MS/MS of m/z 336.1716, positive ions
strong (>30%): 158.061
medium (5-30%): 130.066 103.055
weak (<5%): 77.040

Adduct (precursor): [M+H]+. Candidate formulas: C14H27Cl2N5 (-0.1 ppm), C20H21N3O2 (+2.8 ppm), C12H25N5O4S (+4.8 ppm), C9H23F2N5O6 (+8.0 ppm); 36 CHNOPSFCl formulas within 10 ppm. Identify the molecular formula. C20H21N3O2. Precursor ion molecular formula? C20H22N3O2+. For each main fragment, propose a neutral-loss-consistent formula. 158.061 C10H8NO+; 130.066 C9H8N+; 103.055 C8H7+. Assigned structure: Cn1cc(C(=O)N2CCN(c3ccccc3O)CC2)c2ccccc21. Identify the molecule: 2-[4-(1-methyl-1H-indole-3-carbonyl)piperazin-1-yl]phenol. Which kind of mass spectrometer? Bruker timsTOF Pro 2. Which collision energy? 20/40/60 eV combined. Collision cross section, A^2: 185.2.
